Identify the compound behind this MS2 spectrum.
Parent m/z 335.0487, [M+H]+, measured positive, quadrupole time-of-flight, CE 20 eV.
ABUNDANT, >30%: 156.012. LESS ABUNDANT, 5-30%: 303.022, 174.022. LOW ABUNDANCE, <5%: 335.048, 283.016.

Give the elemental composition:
C13H10F4N2O2S
Candidate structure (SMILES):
COCc1nc(C(=O)Nc2cc(C(F)(F)F)ccc2F)cs1
